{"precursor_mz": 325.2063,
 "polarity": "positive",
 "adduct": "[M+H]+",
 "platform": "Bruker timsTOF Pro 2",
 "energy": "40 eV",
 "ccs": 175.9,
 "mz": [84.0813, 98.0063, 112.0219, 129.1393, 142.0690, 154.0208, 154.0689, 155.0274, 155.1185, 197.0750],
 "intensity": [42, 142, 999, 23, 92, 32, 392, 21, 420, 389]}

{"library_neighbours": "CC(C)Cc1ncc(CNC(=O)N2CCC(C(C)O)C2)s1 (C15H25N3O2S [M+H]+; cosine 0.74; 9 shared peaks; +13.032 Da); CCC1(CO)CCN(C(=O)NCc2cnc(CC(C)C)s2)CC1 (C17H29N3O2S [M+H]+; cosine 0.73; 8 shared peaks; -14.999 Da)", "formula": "C16H28N4OS", "smiles": "CC(C)Cc1ncc(CNC(=O)N2CCC(CN(C)C)C2)s1"}
